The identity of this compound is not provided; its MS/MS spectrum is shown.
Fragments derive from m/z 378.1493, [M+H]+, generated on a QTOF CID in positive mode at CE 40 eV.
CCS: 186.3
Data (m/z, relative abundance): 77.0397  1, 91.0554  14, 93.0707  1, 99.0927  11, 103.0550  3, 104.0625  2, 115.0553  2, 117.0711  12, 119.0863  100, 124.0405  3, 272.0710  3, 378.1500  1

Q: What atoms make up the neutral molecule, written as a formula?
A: C18H23N3O4S
Q: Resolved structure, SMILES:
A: Cc1ccc(CCN2CCN(S(=O)(=O)c3ccc(C(N)=O)o3)CC2)cc1
